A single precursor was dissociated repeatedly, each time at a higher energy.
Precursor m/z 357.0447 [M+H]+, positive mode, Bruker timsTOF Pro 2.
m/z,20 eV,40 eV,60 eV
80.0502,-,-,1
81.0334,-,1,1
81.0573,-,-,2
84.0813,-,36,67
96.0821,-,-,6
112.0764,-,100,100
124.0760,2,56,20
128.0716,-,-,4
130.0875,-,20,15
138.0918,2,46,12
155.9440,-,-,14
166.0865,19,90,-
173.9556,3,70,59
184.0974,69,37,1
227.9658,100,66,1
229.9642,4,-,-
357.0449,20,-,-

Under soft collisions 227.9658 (C8H7BrNO2+) leads; under hard collisions 112.0764 (C6H10NO+) leads.
Fragments	227.9658 C8H7BrNO2+; 184.0974 C9H14NO3+; 173.9556 C5H5BrNO+; 166.0865 C9H12NO2+; 155.9440 C5H3BrN+; 138.0918 C8H12NO+; 130.0875 C6H12NO2+; 124.0760 C7H10NO+
Formula	C14H17BrN2O4
Smiles	O=C(O)C1CCCN(C(=O)CCn2cc(Br)ccc2=O)C1
Name	1-[3-(5-bromo-2-oxo-1,2-dihydropyridin-1-yl)propanoyl]piperidine-3-carboxylic acid
